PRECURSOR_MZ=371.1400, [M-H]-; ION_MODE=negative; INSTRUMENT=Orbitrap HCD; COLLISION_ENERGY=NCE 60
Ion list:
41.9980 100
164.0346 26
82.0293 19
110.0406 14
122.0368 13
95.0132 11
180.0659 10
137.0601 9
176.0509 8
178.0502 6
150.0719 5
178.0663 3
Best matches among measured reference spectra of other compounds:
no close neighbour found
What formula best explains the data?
C20H21FN2O4
Structural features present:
amide; lactam; methoxy; benzene ring; aryl fluoride
Proposed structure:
COc1cc(OC)cc(C(=O)NCC2CC(=O)N(c3ccc(F)cc3)C2)c1
